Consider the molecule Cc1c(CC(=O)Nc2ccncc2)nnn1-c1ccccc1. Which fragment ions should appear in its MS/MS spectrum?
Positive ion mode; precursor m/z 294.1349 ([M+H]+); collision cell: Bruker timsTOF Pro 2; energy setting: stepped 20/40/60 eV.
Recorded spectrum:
strong (>30%): 294.135 121.040
medium (5-30%): 266.130 238.135 172.077 144.082 118.066 95.061
Collision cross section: 176.2
